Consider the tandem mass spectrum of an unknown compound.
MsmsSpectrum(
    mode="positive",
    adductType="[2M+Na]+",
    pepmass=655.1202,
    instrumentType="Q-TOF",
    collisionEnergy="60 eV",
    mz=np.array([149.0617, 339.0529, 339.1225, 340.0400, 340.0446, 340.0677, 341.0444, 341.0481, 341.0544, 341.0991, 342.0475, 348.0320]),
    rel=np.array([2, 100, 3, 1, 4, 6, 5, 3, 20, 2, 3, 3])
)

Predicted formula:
C13H17ClN2O3S
Can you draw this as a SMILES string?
CS(=O)(=O)N1CCCN(C(=O)c2ccccc2Cl)CC1
